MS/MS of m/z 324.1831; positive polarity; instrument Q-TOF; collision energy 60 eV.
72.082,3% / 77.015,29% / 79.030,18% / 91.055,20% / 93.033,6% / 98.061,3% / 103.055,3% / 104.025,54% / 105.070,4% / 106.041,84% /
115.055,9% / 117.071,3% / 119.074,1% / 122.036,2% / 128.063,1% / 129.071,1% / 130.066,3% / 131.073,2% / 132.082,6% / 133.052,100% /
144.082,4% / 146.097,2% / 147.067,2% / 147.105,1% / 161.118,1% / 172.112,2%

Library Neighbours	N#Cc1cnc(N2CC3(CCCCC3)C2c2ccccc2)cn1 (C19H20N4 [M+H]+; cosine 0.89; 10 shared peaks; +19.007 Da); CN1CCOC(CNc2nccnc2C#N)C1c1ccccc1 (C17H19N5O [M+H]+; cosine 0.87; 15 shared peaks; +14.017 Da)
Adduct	[M+H]+
Neutral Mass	323.1746
Formula	C18H21N5O
Smiles	N1(CC)CCOC(CNc2cnc(C#N)cn2)C1c1ccccc1
